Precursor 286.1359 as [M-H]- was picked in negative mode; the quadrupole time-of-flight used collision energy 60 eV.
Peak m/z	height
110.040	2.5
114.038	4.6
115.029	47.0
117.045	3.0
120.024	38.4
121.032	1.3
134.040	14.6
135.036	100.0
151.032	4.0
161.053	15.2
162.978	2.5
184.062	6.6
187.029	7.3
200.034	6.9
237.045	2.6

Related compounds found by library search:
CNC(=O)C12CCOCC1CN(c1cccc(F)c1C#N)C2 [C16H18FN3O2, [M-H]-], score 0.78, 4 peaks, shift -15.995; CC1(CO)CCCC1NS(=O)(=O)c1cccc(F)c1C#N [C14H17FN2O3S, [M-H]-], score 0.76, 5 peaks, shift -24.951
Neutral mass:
287.1434
Provide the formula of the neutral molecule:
C16H18FN3O
Structural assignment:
N#Cc1c(F)cccc1N1C(C(N)=O)CC2CCCCC21
